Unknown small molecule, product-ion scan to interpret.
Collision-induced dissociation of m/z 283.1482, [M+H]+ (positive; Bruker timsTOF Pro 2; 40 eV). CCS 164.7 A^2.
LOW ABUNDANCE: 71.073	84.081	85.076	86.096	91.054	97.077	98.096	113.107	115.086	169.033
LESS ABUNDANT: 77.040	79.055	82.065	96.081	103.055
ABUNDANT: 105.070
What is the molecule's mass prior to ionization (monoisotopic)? 282.1402. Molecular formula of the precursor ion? C14H23N2O2S+. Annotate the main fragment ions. 105.070 C8H9+; 103.055 C8H7+; 96.081 C6H10N+; 79.055 C6H7+; 77.040 C6H5+. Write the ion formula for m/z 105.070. C8H9+. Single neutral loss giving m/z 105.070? C6H14N2O2S. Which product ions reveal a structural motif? 77.040 = phenyl. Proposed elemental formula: C14H22N2O2S. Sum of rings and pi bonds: 5. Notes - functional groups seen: tertiary amine; sulfonamide; benzene ring. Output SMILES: c1ccc(CC)c(S(=O)(=O)N2CC(CN(C)C)C2)c1.
